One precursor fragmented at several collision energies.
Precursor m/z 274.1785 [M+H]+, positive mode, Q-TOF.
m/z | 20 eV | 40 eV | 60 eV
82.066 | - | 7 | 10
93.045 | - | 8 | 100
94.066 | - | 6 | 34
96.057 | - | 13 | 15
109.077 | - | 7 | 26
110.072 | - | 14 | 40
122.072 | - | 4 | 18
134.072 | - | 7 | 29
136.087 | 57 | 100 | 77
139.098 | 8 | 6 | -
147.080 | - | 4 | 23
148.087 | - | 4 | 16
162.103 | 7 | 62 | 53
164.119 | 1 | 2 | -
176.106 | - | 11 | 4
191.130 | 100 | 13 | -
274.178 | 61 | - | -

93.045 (C5H5N2+) becomes the base peak at high energy, while 191.130 (C10H15N4+) holds that role at low energy.
Fragments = 191.130 C10H15N4+; 176.106 C9H12N4+; 162.103 C9H12N3+; 148.087 C8H10N3+; 147.080 C8H9N3+; 136.087 C7H10N3+; 134.072 C7H8N3+; 122.072 C6H8N3+
Formula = C13H19N7
Smiles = Cc1cnc(N2CCN(Cc3n[nH]c(C)n3)CC2)nc1
